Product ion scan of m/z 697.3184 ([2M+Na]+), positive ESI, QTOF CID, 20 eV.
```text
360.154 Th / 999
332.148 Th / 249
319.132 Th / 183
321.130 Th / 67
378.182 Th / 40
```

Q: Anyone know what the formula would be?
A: C17H19N7O
Q: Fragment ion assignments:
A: 360.154 C17H19N7NaO+; 319.132 C17H15N6O+
Q: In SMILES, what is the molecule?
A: O=C(c1ccc(-n2cnnn2)cc1)N1CCCCC1Cn1cccn1
